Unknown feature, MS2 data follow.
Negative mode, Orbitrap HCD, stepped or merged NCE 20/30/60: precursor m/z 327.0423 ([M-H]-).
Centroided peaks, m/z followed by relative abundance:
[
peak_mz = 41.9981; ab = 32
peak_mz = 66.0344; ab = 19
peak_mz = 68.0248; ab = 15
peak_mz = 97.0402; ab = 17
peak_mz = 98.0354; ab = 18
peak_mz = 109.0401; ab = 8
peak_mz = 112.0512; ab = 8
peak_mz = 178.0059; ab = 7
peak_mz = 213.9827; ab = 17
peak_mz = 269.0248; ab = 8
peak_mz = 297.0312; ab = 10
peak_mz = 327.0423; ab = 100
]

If [M-H]- is correct, the neutral compound is 327.0423 + 1.0073 = 328.0496 Da.
Filtering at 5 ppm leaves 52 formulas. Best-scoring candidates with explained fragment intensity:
C13H14Cl2N4O2 +0.6 ppm, 100%
C12H14ClN4O3P +1.1 ppm, 100%
C11H10ClFN6O3 +2.7 ppm, 100%
C10H10FN6O4P +3.2 ppm, 100%
C10H13N6O3PS -3.6 ppm, 95%
Rather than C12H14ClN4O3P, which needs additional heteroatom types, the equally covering C13H14Cl2N4O2 is selected (+0.6 ppm, RDBE 8).
Subformula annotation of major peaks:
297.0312 C12H11Cl2N4O-, loss of formaldehyde (CH2O)
213.9827 C9H6Cl2NO-, loss of C4H7N3O
98.0354 C3H4N3O-, loss of C10H9Cl2NO
97.0402 C4H5N2O-, loss of C9H8Cl2N2O
68.0248 C2H2N3-, loss of C11H11Cl2NO2
66.0344 C4H4N-, loss of C9H9Cl2N3O2
41.9981 CNO-, loss of C12H13Cl2N3O; cyanate
Candidate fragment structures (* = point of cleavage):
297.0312 *c1cn(CC(=O)NC(C)c2ccc(Cl)cc2Cl)nn1
213.9827 *C(=O)NC(C)c1ccc(Cl)cc1Cl
98.0354 *n1cc(CO)nn1
68.0248 *c1cn(*)nn1
We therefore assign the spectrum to c1cc(C(C)NC(=O)Cn2cc(CO)nn2)c(Cl)cc1Cl, a compound of formula C13H14Cl2N4O2.
